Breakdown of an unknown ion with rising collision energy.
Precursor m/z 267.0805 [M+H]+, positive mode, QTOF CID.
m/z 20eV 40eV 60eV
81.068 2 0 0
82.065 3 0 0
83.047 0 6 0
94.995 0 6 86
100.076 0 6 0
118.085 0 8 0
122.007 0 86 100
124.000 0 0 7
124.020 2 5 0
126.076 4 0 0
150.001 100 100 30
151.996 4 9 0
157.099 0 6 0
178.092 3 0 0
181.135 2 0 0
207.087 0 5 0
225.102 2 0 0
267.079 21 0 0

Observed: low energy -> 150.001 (C7H4NOS+) base peak; high energy -> 122.007 (C6H4NS+) base peak.
formula: C12H14N2O3S
smiles: O=C(NCC1COCC1O)c1cc2sccc2[nH]1
